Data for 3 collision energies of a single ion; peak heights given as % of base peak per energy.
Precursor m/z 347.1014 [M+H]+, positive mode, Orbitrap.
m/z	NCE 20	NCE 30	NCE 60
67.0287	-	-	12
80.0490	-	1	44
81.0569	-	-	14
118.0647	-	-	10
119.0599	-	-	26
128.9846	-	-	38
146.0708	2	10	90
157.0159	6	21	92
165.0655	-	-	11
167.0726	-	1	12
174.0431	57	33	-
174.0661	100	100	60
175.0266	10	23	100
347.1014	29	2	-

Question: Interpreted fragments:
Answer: 174.0661 C9H8N3O+, 174.0431 C6H9ClN3O+, 157.0159 C6H6ClN2O+, 146.0708 C8H8N3+, 128.9846 C4H2ClN2O+, 80.0490 C5H6N+, 67.0287 C3H3N2+
Question: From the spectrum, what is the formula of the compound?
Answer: C15H15ClN6O2
Question: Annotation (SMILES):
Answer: CCn1cc(Cl)c(C(=O)N2CCc3nc4cc[nH]n4c(=O)c3C2)n1
